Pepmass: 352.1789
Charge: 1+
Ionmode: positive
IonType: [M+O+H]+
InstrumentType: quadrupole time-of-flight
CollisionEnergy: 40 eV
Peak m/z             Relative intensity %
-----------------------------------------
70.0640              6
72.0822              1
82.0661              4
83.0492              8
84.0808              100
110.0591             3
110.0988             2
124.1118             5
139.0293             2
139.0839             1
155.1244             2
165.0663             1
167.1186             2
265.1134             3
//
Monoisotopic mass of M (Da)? 335.1764. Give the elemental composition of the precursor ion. C18H27ClN3O2+. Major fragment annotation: 124.1118 C8H14N+, 110.0591 C6H8NO+, 84.0808 C5H10N+, 83.0492 C5H7O+, 82.0661 C5H8N+, 70.0640 C4H8N+. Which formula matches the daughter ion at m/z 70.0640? C4H8N+. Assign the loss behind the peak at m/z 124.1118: C10H13ClN2O2. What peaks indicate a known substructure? 70.0640 = pyrrolinium (proline/pyrrolidine immonium). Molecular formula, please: C18H26ClN3O. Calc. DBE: 7. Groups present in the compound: tertiary amine; urea; benzene ring; pyrrolidine; aryl chloride. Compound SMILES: O=C(NCCc1cccc(Cl)c1)N1CCC(CN2CCCC2)C1.
